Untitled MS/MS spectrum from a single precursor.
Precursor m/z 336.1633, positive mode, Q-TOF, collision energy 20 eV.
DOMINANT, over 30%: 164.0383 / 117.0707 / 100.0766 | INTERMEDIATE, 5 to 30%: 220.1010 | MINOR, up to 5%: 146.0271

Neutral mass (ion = [M+H]+): 336.1633 - 1.0073 = 335.1560 Da.
formula_candidates=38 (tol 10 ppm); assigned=C18H25NO3S; error=+1.5 ppm; rdbe=7
So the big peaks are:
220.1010 C9H18NO3S+, loss of C9H8
164.0383 C5H10NO3S+, loss of C13H16
117.0707 C9H9+, loss of C9H17NO3S
100.0766 C5H10NO+, loss of C13H16O2S
Solution: N-cyclopropyl-N-(2,3-dihydro-1H-inden-1-yl)-2-(2-methylpropane-2-sulfonyl)acetamide (C18H25NO3S), SMILES CC(C)(C)S(=O)(=O)CC(=O)N(C1CC1)C1CCc2ccccc21.
